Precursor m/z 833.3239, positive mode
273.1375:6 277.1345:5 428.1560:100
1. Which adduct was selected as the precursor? [2M+Na]+
2. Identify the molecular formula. C21H22F3N3O2
3. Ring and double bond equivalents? 11
4. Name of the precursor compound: N-(3,4-difluorophenyl)-3-({[(4-fluorophenyl)methyl]carbamoyl}methyl)piperidine-1-carboxamide
5. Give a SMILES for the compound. c1(F)cc(NC(=O)N2CCCC(CC(=O)NCc3ccc(F)cc3)C2)ccc1F
6. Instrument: Bruker timsTOF Pro 2
7. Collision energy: 60 eV
8. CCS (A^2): 267.5
